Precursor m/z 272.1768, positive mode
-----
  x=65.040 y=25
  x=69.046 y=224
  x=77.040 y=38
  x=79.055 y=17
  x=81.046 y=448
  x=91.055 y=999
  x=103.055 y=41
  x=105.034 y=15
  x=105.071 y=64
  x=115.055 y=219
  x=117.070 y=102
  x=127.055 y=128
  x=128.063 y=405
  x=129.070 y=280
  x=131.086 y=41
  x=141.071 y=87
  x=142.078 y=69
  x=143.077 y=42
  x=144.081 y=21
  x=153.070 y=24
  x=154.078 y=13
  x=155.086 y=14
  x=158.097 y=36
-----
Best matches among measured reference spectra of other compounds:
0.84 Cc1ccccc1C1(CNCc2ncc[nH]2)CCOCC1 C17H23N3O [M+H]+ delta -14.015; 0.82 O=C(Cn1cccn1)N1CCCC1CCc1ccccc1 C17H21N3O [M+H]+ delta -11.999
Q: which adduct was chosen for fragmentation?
[M+H]+
Molecule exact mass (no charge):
271.1685
Formulas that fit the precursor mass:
C8H23ClFN7 (+2.9 ppm), C16H21N3O (+3.9 ppm), C10H23F2N3O3 (-4.5 ppm), C11H21F4N3 (+8.7 ppm), C9H18FN9 (+9.6 ppm); 9 CHNOPSFCl formulas within 10 ppm
Determine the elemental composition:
C16H21N3O
Major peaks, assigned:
128.063 C10H8+, 91.055 C7H7+, 81.046 C4H5N2+
Identify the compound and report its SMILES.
c1ccc(C2(CNCc3ncc[nH]3)CCOCC2)cc1
Instrument:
Bruker timsTOF Pro 2
Energy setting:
60 eV
CCS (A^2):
163.8
